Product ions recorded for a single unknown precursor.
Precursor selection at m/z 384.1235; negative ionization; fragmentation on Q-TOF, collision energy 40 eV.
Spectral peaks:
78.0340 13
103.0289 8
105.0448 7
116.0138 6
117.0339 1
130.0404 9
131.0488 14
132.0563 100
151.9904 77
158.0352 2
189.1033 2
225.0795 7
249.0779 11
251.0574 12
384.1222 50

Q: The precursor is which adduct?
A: [M-H]-
Q: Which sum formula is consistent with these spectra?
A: C19H20ClN5O2
Q: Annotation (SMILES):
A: CC(C)CNC(=O)c1ccc(NC(=O)c2cncc3ncn(C)c23)cc1Cl
